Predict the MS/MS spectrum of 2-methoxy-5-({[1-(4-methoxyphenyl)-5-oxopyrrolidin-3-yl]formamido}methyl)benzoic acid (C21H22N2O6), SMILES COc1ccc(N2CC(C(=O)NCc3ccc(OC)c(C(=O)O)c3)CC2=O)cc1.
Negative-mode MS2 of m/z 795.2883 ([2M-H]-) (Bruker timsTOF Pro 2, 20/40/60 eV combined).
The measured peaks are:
m_z: [98.025, 188.072, 218.083, 230.082, 397.141, 795.286]
intensity: [6, 7, 100, 2, 88, 9]
ann: ["C4H4NO2-", "C11H10NO2-", "C12H12NO3-", "C13H12NO3-", "C21H21N2O6-", null]
